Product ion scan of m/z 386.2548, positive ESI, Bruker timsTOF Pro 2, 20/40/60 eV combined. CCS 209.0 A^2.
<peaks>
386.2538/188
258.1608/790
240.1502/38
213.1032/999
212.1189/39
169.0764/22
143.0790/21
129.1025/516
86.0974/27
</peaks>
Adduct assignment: [M+NH4]+
Composition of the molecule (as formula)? C21H28N4O2
Major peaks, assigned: 258.1608 C15H20N3O+; 240.1502 C15H18N3+; 213.1032 C13H13N2O+; 212.1189 C13H14N3+; 129.1025 C6H13N2O+
Product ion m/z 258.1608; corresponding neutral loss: C6H12N2O
What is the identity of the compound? N-(1-cyclohexyl-1H-1,3-benzodiazol-2-yl)-3-[(2-methylcyclopropyl)formamido]propanamide
SMILES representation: CC1CC1C(=O)NCCC(=O)Nc1nc2ccccc2n1C1CCCCC1
